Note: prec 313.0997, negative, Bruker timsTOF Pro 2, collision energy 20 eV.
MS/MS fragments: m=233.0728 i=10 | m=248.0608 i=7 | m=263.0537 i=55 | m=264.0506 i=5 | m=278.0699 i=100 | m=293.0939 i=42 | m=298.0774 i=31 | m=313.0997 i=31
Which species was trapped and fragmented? [M-H]-. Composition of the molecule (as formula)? C17H15FN2O3. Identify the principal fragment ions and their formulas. 298.0774 C16H11FN2O3-, 293.0939 C17H13N2O3-, 278.0699 C16H10N2O3-. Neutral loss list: CH3 (a methyl radical) to 298.0774, FH (hydrogen fluoride) to 293.0939. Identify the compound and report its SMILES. c1c(C(=O)Nc2cc(OC)c(OC)cc2F)[nH]c2ccccc12.
